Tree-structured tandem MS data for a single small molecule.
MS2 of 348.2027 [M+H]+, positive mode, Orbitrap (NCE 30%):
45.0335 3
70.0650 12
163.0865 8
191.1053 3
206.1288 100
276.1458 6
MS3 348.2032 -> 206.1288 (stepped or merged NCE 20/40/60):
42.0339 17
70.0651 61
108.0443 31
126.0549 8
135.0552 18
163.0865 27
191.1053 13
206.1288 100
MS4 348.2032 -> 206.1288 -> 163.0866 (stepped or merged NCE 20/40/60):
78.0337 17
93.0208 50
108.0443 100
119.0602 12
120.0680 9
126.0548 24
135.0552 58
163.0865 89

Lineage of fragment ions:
C17H26N5O3+ -(C6H10N2O2)-> C11H16N3O+ -(C2H5N)-> C9H11N2O+
{"formula": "C17H25N5O3", "smiles": "CCOC(C)c1noc(CN2CCN(c3cncc(OC)c3)CC2)n1"}
